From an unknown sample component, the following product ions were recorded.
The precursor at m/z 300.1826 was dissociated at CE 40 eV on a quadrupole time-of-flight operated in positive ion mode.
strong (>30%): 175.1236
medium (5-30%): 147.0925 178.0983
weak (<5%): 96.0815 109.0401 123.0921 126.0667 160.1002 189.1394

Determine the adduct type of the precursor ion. [M+H]+
Formula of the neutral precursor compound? C16H21N5O
Compound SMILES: COc1ccnc(N2CCCC2c2nc3c([nH]2)CCCC3)n1
Putative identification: 2-[1-(4-methoxypyrimidin-2-yl)pyrrolidin-2-yl]-4,5,6,7-tetrahydro-1H-1,3-benzodiazole
